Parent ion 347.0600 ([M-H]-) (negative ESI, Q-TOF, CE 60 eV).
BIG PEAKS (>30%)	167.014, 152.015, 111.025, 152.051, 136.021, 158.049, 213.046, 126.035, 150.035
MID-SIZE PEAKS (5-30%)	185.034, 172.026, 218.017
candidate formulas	C17H14ClFN2O3 (-1.2 ppm), C10H11ClF2N8O2 (+3.2 ppm), C10H19ClFN2O6P (+5.6 ppm); 120 CHNOPSFCl formulas within 10 ppm
formula	C17H14ClFN2O3
fragments	218.017 C12H6ClFN-, 185.034 C10H5N2O2-, 172.026 C9H4N2O2-, 152.051 C8H7FNO-, 152.015 C7H3FNO2-, 136.021 C7H3FNO-
smiles	O=C(c1cc(NC(C)=O)ccc1Cl)N1CCOc2ccc(F)cc21
